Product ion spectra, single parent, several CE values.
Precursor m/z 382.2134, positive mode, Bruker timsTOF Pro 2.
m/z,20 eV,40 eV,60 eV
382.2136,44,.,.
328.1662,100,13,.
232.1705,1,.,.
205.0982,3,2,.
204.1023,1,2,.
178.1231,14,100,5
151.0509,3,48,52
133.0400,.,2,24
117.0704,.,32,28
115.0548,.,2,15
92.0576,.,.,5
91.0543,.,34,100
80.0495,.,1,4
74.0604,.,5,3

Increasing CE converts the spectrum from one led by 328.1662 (C18H22N3O3+) to one led by 91.0543 (C7H7+).
1. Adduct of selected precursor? [M+H]+
2. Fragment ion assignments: 328.1662 C18H22N3O3+, 178.1231 C11H16NO+, 151.0509 C7H7N2O2+, 133.0400 C7H5N2O+, 117.0704 C9H9+, 115.0548 C9H7+, 91.0543 C7H7+
3. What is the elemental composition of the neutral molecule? C22H27N3O3
4. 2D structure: O=C(NCc1ccnc(OCC2CC2)c1)N1CCOC(Cc2ccccc2)C1
